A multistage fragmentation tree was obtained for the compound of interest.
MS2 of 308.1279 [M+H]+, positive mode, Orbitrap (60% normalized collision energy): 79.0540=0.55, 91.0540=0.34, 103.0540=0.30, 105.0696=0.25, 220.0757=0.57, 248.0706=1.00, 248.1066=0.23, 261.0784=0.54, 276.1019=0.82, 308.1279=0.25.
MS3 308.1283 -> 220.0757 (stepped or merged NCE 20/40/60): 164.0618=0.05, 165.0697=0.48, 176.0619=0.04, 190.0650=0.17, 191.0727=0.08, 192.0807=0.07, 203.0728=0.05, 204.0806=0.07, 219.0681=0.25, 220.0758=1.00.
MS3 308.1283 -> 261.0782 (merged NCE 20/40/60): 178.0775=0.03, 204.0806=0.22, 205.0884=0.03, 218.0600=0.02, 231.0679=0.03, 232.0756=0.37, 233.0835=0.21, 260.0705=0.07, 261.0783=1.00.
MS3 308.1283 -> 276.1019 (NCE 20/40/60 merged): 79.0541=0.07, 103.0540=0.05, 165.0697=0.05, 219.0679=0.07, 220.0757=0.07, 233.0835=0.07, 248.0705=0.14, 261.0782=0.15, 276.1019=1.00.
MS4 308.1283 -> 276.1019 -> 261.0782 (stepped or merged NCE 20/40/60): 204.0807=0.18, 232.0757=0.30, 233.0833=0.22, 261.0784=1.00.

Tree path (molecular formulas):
C19H18NO3+ -(C4H8O2)-> C15H10NO+
C19H18NO3+ -(C2H7O)-> C17H11NO2+
C19H18NO3+ -(CH4O)-> C18H14NO2+ -(CH3)-> C17H11NO2+
Neutral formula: C19H17NO3
Structure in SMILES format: CCc1ccc(-n2cc(C(=O)OC)c3ccccc3c2=O)cc1
